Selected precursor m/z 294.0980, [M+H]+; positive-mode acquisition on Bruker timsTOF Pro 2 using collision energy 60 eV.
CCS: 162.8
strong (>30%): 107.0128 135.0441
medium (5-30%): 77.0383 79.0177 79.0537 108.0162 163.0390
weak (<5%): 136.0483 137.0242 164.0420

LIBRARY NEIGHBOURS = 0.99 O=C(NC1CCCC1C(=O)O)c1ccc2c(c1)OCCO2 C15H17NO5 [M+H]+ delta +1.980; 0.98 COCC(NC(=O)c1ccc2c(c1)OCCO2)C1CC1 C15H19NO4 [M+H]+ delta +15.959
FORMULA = C14H15NO6
NAME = 4-(2,3-dihydro-1,4-benzodioxine-6-carbonyl)morpholine-2-carboxylic acid
SMILES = O=C(O)C1CN(C(=O)c2ccc3c(c2)OCCO3)CCO1
